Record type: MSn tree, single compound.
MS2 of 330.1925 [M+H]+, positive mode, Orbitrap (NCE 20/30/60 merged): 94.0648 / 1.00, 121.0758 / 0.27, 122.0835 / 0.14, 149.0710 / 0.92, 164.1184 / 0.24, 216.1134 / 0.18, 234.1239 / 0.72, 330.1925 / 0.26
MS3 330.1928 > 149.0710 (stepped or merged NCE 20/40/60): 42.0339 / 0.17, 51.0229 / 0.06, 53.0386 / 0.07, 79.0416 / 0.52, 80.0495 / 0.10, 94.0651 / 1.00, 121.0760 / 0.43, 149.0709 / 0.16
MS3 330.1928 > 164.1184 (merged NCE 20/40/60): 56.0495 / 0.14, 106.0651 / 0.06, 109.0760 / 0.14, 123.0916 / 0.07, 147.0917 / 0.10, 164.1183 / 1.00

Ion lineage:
C17H24N5O2+ -(C9H15N3O)-> C8H9N2O+
C17H24N5O2+ -(C8H10N2O2)-> C9H14N3+
Q: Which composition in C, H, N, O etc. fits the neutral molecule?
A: C17H23N5O2
Q: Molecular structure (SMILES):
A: n1(C)ncc(C2OCCC2NC(=O)c2ccnc(N(C)C)c2)c1C
